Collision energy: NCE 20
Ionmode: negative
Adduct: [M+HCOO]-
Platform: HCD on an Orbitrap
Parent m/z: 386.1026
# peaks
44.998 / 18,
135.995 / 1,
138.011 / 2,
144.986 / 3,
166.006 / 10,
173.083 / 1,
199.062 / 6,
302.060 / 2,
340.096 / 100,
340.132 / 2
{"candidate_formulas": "C17H16ClN5O (+0.2 ppm), C9H17ClF5N5O (+0.6 ppm), C14H17ClFN5O2 (-3.2 ppm); 37 CHNOPSFCl formulas within 5 ppm", "formula": "C17H16ClN5O", "precursor_ion": "C18H17ClN5O3-", "smiles": "O=C(NCc1cccc(Cl)c1)NCc1ccnc(-n2ccnc2)c1"}
